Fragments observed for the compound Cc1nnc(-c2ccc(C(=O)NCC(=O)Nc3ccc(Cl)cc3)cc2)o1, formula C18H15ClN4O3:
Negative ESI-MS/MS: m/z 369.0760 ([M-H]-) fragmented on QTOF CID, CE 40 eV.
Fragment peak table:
(198.0681 : 1.00)[C11H8N3O-] (126.0119 : 0.85)[C6H5ClN-] (141.0460 : 0.80)[C9H5N2-] (185.0354 : 0.73)[C10H5N2O2-] (159.0561 : 0.70)[C9H7N2O-] (242.0577 : 0.36)[C12H8N3O3-] (102.0353 : 0.16)[C7H4N-] (199.0390 : 0.08) (181.0187 : 0.06)[C8H6ClN2O-] (209.0128 : 0.05)[C9H6ClN2O2-] (157.0398 : 0.05)[C9H5N2O-] (199.0663 : 0.04) (116.0380 : 0.03)[C7H4N2-] (144.0337 : 0.03) (214.0616 : 0.03)[C11H8N3O2-]
Collision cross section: 196.1
